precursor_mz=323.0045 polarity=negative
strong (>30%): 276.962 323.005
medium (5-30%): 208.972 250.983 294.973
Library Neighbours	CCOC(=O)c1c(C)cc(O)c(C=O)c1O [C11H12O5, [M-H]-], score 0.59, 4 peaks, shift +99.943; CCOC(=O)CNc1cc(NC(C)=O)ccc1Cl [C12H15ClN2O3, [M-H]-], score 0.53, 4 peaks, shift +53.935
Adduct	[M-H]-
Formula	C13H13BrN2O3
Fragments	294.973 C11H8BrN2O3-; 276.962 C11H6BrN2O2-; 250.983 C10H8BrN2O-
Neutral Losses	C2H4 (ethylene) to 294.973, C2H6O (ethanol) to 276.962
Smiles	c1(Br)ccc2[nH]c(C(=O)OCC)c(NC(C)=O)c2c1
Name	ethyl 3-(acetylamino)-5-bromo-1H-indole-2-carboxylate
Instrument	Orbitrap ID-X
Collision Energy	20% (normalized)
